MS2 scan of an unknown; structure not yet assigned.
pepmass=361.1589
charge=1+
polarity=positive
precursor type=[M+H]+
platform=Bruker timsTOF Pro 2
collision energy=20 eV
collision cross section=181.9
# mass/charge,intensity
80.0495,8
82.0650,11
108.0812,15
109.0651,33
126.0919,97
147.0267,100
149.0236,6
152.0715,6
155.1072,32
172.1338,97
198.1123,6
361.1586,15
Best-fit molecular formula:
C19H24N2O3S
What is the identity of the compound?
1-[(1-benzothiophen-3-yl)methyl]-3-{3-ethoxy-5-oxaspiro[3.4]octan-1-yl}urea
Inferred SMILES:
CCOC1CC(NC(=O)NCc2csc3ccccc23)C12CCCO2
